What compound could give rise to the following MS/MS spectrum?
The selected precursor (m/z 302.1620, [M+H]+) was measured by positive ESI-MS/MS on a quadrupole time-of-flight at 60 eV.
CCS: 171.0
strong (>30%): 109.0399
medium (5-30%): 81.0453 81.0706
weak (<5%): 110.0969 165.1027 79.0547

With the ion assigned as [M+H]+, the free molecule has mass 302.1620 - 1.0073 = 301.1547.
Formula: C15H19N5O2, +2.8 ppm, RDBE 9 (one of 21 candidates at 10 ppm).
Fragment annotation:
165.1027 C9H13N2O+, loss of C6H7N3O
110.0969 C7H12N+, loss of C8H8N4O2
109.0399 C5H5N2O+, loss of C10H15N3O
81.0706 C6H9+, loss of C9H11N5O2
81.0453 C4H5N2+, loss of C11H15N3O2
79.0547 C6H7+, loss of C9H13N5O2
Substructure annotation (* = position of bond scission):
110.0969 *N1CC2CCCC2(*)C1
109.0399 *C(=O)c1c[nH]c(C)n1
81.0453 *c1c[nH]c(C)n1
Conclusion: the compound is c1(C)nc(C(=O)N2CC3CCCC3(c3nc(C)no3)C2)c[nH]1, formula C15H19N5O2.
